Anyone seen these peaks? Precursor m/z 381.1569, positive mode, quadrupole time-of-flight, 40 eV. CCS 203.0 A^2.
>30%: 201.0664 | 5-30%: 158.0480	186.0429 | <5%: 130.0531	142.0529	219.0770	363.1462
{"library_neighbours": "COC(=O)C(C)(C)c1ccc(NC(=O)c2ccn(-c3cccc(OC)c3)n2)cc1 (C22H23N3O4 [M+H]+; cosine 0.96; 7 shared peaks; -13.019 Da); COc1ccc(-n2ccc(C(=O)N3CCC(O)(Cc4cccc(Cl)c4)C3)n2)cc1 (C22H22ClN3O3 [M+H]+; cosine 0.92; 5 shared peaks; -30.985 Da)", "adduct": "[M+H]+", "candidate_formulas": "C11H27Cl2FN6O3 (-2.5 ppm), C20H20N4O4 (+3.1 ppm), C18H22F2N4OS (+3.6 ppm); 106 CHNOPSFCl formulas within 10 ppm", "formula": "C20H20N4O4", "smiles": "COC(=O)N(C)c1ccc(NC(=O)c2ccn(-c3cccc(OC)c3)n2)cc1"}
